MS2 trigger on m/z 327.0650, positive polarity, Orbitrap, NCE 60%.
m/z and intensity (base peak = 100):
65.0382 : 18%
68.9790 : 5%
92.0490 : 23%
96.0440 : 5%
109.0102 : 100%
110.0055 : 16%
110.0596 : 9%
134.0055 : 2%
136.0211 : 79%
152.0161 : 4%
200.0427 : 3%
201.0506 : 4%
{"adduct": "[M+H]+", "neutral_mass": "326.0561", "precursor_ion": "C12H10F3N6S+", "formula": "C12H9F3N6S", "rdbe": "10", "smiles": "c1(-n2cc(CNc3nccc(C(F)(F)F)n3)nn2)cccs1"}
